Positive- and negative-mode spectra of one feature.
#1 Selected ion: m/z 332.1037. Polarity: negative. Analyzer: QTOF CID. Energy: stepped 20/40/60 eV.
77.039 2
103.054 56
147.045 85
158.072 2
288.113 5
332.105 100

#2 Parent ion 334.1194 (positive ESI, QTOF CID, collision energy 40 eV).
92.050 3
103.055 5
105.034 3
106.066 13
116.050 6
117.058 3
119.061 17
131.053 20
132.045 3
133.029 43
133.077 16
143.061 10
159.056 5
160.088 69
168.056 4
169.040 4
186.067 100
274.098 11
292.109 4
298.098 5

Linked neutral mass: 333.1110 from 332.1037 as [M-H]-; 333.1121 from 334.1194 as [M+H]+
Chemical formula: C19H15N3O3. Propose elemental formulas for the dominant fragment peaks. from the [M-H]- precursor, 288.113 C18H14N3O-; 147.045 C9H7O2-; 103.054 C8H7-. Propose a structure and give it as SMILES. O=C(CC1OC(=O)c2ccccc21)Nc1ccnn1-c1ccccc1.
